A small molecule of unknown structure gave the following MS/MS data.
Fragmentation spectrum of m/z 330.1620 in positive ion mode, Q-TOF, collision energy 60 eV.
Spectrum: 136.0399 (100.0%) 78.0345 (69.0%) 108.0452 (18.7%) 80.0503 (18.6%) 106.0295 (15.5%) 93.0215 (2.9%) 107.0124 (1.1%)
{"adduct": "[M+H]+", "fragments": "136.0399 C7H6NO2+", "formula": "C18H20FN3O2", "groups": "amide; methoxy; aniline nitrogen; benzene ring; pyridine; piperidine; aryl fluoride", "name": "N-(4-fluorophenyl)-1-(2-methoxypyridine-3-carbonyl)piperidin-4-amine", "smiles": "COc1ncccc1C(=O)N1CCC(Nc2ccc(F)cc2)CC1"}
